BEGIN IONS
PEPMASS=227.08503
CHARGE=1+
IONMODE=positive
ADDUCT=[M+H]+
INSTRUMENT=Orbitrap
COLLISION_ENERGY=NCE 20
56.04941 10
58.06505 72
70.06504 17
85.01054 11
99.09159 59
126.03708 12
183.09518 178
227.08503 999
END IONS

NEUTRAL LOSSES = CO2 (carbon dioxide) to 183.09518
FORMULA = C10H14N2O2S
SMILES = CN1CCN(c2ccc(C(=O)O)s2)CC1
